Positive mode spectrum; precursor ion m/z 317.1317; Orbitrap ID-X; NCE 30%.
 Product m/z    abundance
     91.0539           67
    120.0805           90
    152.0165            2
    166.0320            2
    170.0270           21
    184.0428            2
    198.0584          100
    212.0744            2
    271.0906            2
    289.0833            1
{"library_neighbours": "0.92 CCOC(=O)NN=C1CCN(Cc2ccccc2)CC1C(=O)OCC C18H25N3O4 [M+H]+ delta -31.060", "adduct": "[M+H]+", "neutral_mass": "316.1245", "candidate_formulas": "C17H20N2O2S (-0.4 ppm), C16H22ClFO3 (+0.9 ppm), C10H17FN8OS (+4.5 ppm), C12H15F3N6O (-4.8 ppm); 25 CHNOPSFCl formulas within 5 ppm", "formula": "C17H20N2O2S", "precursor_ion": "C17H21N2O2S+", "class": "Thienopyridines", "smiles": "c12sc(N)c(C(=O)OCC)c1CCN(Cc1ccccc1)C2", "name": "Tinoridine"}
